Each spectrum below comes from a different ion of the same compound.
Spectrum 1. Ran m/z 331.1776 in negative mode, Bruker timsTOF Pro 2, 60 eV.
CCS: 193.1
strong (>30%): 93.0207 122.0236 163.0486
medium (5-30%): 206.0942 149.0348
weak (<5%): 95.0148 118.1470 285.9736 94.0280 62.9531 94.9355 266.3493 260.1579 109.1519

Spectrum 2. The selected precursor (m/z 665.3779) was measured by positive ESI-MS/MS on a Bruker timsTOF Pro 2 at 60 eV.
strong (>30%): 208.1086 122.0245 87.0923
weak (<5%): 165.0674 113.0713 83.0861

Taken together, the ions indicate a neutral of 332.1849 from 331.1776 as [M-H]-; 332.1853 from 665.3779 as [2M+H]+.
Formula: C17H24N4O3
Fragments: from the [M-H]- precursor, 206.0942 C10H12N3O2-, 149.0348 C7H5N2O2-, 122.0236 C6H4NO2-
Smiles: O=C(NC1CCCCC1)N1CCN(C(=O)c2ccc(O)nc2)CC1
